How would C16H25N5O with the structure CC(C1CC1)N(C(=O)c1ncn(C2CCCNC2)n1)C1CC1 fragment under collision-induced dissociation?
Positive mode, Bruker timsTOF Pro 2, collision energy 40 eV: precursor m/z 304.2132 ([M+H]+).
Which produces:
BIG PEAKS (above 30% of base peak)	84.0811 [C5H10N+]
MID-SIZE PEAKS (5-30%)	152.1443, 69.0702 [C5H9+]
SMALL PEAKS (below 5%)	153.0769 [C6H9N4O+], 96.0202 [C3H2N3O+]
CCS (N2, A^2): 176.3
